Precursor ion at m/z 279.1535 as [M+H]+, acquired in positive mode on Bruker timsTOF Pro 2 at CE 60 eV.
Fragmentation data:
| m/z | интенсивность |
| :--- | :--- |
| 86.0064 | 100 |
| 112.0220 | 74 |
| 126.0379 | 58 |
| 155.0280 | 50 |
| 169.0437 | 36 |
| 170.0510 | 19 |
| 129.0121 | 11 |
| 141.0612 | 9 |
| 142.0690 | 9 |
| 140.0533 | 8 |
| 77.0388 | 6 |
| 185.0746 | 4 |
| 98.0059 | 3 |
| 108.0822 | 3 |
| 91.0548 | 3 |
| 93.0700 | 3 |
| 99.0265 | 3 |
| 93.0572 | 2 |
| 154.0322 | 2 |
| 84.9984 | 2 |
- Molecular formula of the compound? C15H22N2OS
- Structure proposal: s1c(C(=O)NC(C2CC2)C2CC2)cnc1C(C)(C)C
- What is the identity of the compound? 2-tert-butyl-N-(dicyclopropylmethyl)-1,3-thiazole-5-carboxamide
